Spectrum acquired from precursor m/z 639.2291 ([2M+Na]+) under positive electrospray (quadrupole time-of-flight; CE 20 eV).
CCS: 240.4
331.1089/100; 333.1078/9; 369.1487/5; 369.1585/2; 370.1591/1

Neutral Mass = 308.1195
Formula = C15H20N2O3S
Fragments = 331.1089 C15H20N2NaO3S+
